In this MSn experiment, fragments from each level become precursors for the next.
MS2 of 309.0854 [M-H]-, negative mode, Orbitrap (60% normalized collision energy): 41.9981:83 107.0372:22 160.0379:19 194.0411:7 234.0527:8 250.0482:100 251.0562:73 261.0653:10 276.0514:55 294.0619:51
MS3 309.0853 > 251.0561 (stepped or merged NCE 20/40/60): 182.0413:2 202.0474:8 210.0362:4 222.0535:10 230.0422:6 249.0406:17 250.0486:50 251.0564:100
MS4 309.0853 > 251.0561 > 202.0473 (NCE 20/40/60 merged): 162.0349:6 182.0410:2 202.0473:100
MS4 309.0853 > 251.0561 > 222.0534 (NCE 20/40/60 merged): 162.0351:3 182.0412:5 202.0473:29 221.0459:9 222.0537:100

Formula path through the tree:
C15H12F3N2O2- -(C2H4NO)-> C13H8F3NO- -(CHO)-> C12H7F3N-
What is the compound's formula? C15H13F3N2O2
Top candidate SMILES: COc1ccc(Nc2cccc(C(F)(F)F)c2)c(C(N)=O)c1
